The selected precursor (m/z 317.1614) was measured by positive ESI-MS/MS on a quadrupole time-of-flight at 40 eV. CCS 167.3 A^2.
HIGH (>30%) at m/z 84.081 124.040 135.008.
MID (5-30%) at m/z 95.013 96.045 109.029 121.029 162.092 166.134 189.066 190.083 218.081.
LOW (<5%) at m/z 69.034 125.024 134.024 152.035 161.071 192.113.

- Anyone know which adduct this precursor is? [M+H]+
- Give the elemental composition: C16H20N4O3
- Write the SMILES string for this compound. Cc1cnn(C2CCCN(C(=O)c3ccoc3CC(N)=O)C2)c1
